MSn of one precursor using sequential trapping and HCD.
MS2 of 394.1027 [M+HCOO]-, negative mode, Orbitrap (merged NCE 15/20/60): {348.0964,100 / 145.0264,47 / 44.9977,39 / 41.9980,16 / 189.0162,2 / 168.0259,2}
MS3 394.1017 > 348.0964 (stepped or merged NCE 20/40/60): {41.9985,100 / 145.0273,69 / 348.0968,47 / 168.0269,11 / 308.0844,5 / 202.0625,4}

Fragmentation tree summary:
C18H15F3N3O4- -(CH2O2)-> C17H13F3N3O2-
{"formula": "C17H14F3N3O2", "smiles": "Cn1nccc1-c1ccc(CNC(=O)c2ccccc2C(F)(F)F)o1"}
